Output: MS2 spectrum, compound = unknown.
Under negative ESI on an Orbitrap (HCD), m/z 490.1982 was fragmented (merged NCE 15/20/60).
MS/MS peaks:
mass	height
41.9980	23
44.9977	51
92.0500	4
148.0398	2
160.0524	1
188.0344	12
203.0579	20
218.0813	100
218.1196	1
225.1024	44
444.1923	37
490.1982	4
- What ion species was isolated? [M+HCOO]-
- Identify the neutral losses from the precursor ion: CH2O2 (formic acid from the adduct) to 444.1923
- Deduce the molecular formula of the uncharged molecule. C26H27N3O4
- What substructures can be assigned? lactam, methoxy, urea, benzene ring
- Assigned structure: COc1ccc(N2CC(NC(=O)NC(c3ccccc3)c3ccccc3)CC2=O)cc1OC
